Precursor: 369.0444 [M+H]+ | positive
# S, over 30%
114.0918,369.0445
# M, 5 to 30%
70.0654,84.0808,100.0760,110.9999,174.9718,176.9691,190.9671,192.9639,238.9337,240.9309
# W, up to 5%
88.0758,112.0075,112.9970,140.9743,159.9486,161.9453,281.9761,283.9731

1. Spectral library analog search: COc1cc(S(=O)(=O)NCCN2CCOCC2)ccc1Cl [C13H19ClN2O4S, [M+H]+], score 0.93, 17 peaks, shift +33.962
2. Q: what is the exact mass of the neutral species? 368.0364
3. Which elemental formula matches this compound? C13H18Cl2N2O4S
4. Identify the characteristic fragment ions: 100.0760 = methylene-morpholinium
5. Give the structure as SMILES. COc1cc(Cl)c(S(=O)(=O)NCCN2CCOCC2)cc1Cl
6. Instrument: Bruker timsTOF Pro 2
7. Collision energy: 20/40/60 eV combined
8. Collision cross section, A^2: 179.3
